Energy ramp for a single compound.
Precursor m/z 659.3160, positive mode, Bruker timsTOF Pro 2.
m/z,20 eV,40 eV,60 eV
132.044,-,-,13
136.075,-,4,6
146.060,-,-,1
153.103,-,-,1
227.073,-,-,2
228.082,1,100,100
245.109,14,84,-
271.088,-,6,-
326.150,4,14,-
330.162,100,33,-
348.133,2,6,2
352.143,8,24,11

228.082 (C14H11FNO+) becomes the base peak at high energy, while 330.162 (C18H21FN3O2+) holds that role at low energy.
What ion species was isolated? [2M+H]+
Q: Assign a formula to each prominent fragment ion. 330.162 C18H21FN3O2+; 228.082 C14H11FNO+; 132.044 C8H6NO+
State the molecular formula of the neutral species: C18H20FN3O2
Structure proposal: CC(C)NC(=O)NCc1cccc(NC(=O)c2cccc(F)c2)c1
Q: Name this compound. 3-fluoro-N-[3-({[(propan-2-yl)carbamoyl]amino}methyl)phenyl]benzamide
